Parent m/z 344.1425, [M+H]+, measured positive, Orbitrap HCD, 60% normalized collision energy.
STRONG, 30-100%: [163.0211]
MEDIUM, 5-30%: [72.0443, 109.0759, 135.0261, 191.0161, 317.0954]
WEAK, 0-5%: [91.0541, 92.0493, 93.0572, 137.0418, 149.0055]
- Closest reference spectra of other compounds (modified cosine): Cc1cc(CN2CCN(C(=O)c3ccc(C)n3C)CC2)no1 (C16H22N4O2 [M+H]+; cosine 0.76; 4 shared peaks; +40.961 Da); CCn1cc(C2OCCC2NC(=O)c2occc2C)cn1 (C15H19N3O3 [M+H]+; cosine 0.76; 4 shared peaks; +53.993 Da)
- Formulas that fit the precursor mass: C18H21N3O2S (-0.7 ppm), C10H23ClFN7OS (-1.5 ppm), C12H24Cl2FN5O (+3.0 ppm), C11H24ClFN5O2P (+3.5 ppm), C13H16F3N7O (-4.7 ppm); 27 CHNOPSFCl formulas within 5 ppm
- Formula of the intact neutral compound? C18H21N3O2S
- Structural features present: amide; pyridine; thiophene
- Give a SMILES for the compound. C1Cc2sc(C(=O)N(C)C)cc2CC1C(=O)NCc1ccncc1
- Identify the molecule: N2,N2-DIMETHYL-N5-[(PYRIDIN-4-YL)METHYL]-4,5,6,7-TETRAHYDRO-1-BENZOTHIOPHENE-2,5-DICARBOXAMIDE
